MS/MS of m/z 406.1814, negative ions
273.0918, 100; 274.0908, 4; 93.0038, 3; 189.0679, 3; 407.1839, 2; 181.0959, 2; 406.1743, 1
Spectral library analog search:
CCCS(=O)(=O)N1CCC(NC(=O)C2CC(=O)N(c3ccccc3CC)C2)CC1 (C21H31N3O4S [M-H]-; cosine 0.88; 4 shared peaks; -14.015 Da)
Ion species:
[M-H]-
Neutral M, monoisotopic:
407.1879
Formula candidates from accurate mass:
C20H29N3O4S (+2.0 ppm), C23H25F4NO (+3.6 ppm), C22H27F2NO4 (-5.3 ppm), C13H26FN9O3S (+5.8 ppm); 98 CHNOPSFCl formulas within 10 ppm
Molecular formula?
C20H29N3O4S
Report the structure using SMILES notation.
CCc1ccccc1N1CC(C(=O)NC2CCN(S(=O)(=O)CC)CC2)CC1=O
Title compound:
N-[1-(ethanesulfonyl)piperidin-4-yl]-1-(2-ethylphenyl)-5-oxopyrrolidine-3-carboxamide
MS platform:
Bruker timsTOF Pro 2
Collision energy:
20 eV
Collision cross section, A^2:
200.2
